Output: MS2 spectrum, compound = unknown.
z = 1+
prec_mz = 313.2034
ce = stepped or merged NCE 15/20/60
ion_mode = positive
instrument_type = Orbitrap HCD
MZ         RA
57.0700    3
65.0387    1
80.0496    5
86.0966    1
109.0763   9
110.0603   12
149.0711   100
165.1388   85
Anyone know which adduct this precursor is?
[M+H]+
Elemental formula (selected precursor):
C18H25N4O+
Identify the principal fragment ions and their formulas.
165.1388 C10H17N2+; 149.0711 C8H9N2O+; 110.0603 C6H8NO+
Ion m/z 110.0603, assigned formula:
C6H8NO+
Marker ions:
57.0700 = butyl cation
Candidate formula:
C18H24N4O
Enter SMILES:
n1c(C)cc(NC(=O)N(Cc2ccccn2)CC(C)C)cc1C
